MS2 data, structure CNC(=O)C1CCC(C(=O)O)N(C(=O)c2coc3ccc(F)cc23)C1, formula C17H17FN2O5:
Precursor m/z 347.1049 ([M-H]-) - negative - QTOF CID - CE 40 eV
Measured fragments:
abundant (over 30%) at m/z 135.0256, 246.0941.
less abundant (5 to 30%) at m/z 218.0985, 151.0203, 244.0781, 319.1101, 218.0626, 112.0765, 111.0250, 204.0468.
low abundance (up to 5%) at m/z 191.0390, 115.0191, 205.0555, 110.0609, 161.0410, 201.0717.
